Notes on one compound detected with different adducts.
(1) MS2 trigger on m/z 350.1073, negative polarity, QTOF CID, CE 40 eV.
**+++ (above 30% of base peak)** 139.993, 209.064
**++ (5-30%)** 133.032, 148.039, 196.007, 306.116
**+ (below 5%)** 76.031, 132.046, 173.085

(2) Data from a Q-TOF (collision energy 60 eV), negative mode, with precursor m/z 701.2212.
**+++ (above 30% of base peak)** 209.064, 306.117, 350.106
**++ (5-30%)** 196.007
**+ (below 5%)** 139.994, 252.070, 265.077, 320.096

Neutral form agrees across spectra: 351.1146 from 350.1073 as [M-H]-; 351.1142 from 701.2212 as [2M-H]-.
1. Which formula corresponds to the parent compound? C17H21NO5S
2. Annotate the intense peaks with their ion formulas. from the [2M-H]- precursor, 350.106 C17H20NO5S-; 306.117 C16H20NO3S-; 209.064 C11H13O2S-; 196.007 C8H6NO3S-
3. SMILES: O=C(O)C1CCN(C(=O)c2ccc(S(=O)(=O)C3CCCC3)cc2)C1
